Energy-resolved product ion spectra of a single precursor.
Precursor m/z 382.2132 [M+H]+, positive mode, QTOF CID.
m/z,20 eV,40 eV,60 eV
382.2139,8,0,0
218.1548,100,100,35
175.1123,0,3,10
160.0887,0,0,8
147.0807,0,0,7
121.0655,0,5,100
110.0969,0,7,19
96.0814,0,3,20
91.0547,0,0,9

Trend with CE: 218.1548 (C14H20NO+) dominant early, 121.0655 (C8H9O+) dominant late.
formula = C22H27N3O3
smiles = COc1ccc(CC2CCN(Cc3nnc(-c4cc(C)oc4C)o3)CC2)cc1
name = 1-{[5-(2,5-dimethylfuran-3-yl)-1,3,4-oxadiazol-2-yl]methyl}-4-[(4-methoxyphenyl)methyl]piperidine
